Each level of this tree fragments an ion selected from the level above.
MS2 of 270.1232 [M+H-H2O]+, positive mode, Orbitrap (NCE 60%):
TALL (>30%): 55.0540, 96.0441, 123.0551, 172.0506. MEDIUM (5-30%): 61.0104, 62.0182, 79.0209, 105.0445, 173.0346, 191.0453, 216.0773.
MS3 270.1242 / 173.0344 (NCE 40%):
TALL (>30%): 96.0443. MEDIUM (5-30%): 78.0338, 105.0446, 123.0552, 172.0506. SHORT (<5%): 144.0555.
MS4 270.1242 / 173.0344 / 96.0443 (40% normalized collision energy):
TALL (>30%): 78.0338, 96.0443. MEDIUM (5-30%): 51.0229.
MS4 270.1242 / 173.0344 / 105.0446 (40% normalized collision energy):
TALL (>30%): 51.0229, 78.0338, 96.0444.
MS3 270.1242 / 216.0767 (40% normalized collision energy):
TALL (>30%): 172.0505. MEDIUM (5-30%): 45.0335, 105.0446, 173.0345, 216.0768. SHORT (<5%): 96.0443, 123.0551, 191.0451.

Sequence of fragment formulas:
C15H16N3O2+, minus C6H11N gives C9H5N2O2+
C15H16N3O2+, minus C4H6 gives C11H10N3O2+
formula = C15H17N3O3
smiles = O=C(c1cnc2ccccn2c1=O)N(CCO)C1CCC1
